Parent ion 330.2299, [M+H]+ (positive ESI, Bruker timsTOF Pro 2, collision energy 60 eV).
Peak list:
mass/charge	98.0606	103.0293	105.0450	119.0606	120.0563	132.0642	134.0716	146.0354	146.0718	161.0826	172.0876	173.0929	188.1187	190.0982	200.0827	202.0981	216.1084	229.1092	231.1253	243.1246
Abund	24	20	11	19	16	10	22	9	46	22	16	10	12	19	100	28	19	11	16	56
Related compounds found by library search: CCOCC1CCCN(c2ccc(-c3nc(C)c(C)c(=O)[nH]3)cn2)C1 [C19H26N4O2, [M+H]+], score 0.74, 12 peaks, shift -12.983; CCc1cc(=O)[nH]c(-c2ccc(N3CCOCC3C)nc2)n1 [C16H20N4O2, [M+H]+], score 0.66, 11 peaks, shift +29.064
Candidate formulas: C10H29ClFN9 (+2.4 ppm), C18H27N5O (+3.2 ppm), C15H31N5OS (-7.0 ppm), C13H27F4N5 (+7.2 ppm), C17H31NO5 (+7.3 ppm); 10 CHNOPSFCl formulas within 10 ppm
What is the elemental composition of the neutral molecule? C18H27N5O
Annotated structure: Cc1nc(-c2ccc(N(C)CCC(N)C(C)C)nc2)[nH]c(=O)c1C
